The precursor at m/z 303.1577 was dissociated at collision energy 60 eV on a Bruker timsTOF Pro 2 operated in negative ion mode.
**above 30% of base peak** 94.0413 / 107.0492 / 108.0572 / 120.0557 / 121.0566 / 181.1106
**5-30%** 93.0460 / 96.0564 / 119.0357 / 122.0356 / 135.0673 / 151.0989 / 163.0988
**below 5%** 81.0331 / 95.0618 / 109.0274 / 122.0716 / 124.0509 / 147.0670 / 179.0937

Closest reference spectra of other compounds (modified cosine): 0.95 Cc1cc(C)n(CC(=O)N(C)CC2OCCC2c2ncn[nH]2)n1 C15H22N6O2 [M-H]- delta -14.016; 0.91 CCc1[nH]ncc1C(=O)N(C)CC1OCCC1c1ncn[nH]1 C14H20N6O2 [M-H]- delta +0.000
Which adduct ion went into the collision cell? [M-H]-
Molecular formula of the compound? C14H20N6O2
Please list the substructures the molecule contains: amide; pyrazole
Inferred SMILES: Cc1ccnn1CC(=O)N(C)CC1OCCC1c1ncn[nH]1
